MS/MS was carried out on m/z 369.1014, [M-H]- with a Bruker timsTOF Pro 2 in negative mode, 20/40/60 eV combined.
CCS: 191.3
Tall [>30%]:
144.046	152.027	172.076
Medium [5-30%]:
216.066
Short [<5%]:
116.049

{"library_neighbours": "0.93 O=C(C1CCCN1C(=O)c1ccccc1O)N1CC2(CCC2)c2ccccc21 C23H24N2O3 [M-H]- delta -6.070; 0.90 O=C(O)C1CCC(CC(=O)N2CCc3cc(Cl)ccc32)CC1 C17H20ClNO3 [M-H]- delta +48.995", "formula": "C20H19ClN2O3", "precursor_ion": "C20H18ClN2O3-", "fragments": "216.066 C12H10NO3-; 172.076 C11H10NO-; 152.027 C8H7ClN-; 144.046 C9H6NO-", "smiles": "O=C(C1CCCN1C(=O)c1ccccc1O)N1CCc2c(Cl)cccc21"}
